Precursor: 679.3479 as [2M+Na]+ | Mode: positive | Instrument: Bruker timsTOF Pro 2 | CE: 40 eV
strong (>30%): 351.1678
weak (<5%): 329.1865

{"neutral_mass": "328.1787", "formula": "C19H24N2O3", "fragments": "351.1678 C19H24N2NaO3+"}
